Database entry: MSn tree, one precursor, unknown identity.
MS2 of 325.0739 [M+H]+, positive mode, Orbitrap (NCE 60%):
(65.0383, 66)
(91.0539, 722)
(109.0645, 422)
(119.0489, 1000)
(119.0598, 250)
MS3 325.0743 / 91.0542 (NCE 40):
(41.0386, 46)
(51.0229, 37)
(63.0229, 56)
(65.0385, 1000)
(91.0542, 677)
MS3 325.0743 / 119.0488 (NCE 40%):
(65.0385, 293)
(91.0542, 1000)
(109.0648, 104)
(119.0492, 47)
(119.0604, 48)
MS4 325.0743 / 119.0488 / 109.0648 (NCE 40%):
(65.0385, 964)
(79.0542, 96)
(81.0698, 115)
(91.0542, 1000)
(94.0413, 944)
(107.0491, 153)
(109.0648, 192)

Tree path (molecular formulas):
C18H14ClN2O2+, minus C11H7ClN2O2 gives C7H7+
C18H14ClN2O2+, minus C10H7ClN2O gives C8H7O+
1. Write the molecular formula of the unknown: C18H13ClN2O2
2. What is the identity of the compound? 6-chloro-3-phenyl-4-pyridazinyl 4-methylbenzoate
3. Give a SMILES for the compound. Cc1ccc(C(=O)Oc2cc(Cl)nnc2-c2ccccc2)cc1
